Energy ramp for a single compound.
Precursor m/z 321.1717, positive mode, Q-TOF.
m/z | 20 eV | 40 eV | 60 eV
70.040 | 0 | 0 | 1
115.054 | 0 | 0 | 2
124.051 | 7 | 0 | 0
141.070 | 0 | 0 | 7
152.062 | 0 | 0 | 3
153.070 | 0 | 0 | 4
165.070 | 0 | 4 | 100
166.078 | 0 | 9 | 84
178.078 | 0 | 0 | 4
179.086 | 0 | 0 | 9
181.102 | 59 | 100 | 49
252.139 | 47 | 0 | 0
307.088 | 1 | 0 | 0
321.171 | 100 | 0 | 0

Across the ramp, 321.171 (C19H21N4O+) is the base peak at the low end and 165.070 (C13H9+) at the high end.
Q: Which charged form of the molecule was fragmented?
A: [M+H]+
Q: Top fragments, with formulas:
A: 252.139 C17H18NO+, 181.102 C14H13+, 166.078 C13H10+, 165.070 C13H9+
Q: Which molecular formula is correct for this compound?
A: C19H20N4O
Q: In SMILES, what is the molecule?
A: Cc1cccc(-c2cccc(CNC(=O)CCn3cncn3)c2)c1
